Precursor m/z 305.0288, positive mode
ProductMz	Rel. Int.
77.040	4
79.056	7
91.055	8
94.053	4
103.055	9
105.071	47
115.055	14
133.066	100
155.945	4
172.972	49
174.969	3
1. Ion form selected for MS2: [M+H]+
2. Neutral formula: C14H13BrN2O
3. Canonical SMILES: OC1Cc2ccccc2C1Nc1ccc(Br)cn1
4. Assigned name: (1R,2S)-1-[(5-bromopyridin-2-yl)amino]-2,3-dihydro-1H-inden-2-ol
5. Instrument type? Bruker timsTOF Pro 2
6. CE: 40 eV
7. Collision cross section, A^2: 159.1
